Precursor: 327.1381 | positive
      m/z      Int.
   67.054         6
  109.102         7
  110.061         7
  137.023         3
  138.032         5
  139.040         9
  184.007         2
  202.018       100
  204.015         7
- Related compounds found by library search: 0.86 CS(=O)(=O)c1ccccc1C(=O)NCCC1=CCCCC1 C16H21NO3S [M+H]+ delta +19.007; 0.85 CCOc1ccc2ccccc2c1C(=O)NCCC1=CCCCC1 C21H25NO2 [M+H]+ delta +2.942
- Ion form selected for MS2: [M+H]+
- Candidate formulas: C15H22N2O4S (+2.4 ppm), C12H21ClF2N4O2 (-3.9 ppm), C18H18F4O (+4.4 ppm), C16H23O5P (+7.7 ppm), C8H14F4N10 (-9.4 ppm); 54 CHNOPSFCl formulas within 10 ppm
- Molecular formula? C15H22N2O4S
- What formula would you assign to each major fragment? 202.018 C7H8NO4S+; 110.061 C6H8NO+; 109.102 C8H13+
- Structural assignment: Cc1oc(C)c(S(N)(=O)=O)c1C(=O)NCCC1=CCCCC1
- MS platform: Bruker timsTOF Pro 2
- Energy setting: 40 eV
- Collision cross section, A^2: 172.6
